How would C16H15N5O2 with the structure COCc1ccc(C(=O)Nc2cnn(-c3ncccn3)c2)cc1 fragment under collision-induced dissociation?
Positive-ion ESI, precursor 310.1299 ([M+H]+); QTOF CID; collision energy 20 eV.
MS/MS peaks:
major (over 30%): 310.1299 [C16H16N5O2+] 278.1040 [C15H12N5O+]
moderate (5 to 30%): 250.1087 [C14H12N5+] 160.0624 [C7H6N5+] 149.0602 [C9H9O2+] 118.0422
minor (up to 5%): 223.0969
